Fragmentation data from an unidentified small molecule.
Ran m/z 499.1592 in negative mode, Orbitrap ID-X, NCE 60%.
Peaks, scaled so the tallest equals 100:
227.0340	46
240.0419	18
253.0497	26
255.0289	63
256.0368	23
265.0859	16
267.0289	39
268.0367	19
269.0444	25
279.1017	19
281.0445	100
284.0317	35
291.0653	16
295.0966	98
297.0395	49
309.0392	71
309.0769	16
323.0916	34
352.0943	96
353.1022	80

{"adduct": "[M-H]-", "formula": "C26H28O10", "smiles": "CC(C)=CCc1c(O)cc(O)c2c(=O)c(OC3OC(C)C(O)C(O)C3O)c(-c3ccc(O)cc3)oc12", "name": "Baohuoside II", "main_family": "Berberidaceae"}
